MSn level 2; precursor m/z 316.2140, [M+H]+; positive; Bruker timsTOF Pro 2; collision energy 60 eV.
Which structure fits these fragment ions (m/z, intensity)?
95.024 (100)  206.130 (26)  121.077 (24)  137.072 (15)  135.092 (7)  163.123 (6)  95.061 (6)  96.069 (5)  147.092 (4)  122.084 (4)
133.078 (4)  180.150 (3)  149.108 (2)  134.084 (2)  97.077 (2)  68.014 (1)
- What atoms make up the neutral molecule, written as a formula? C17H25N5O
- Write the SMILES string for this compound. CC(C)n1cnc(C(=O)N2CCCC(Cc3nccn3C)C2)c1
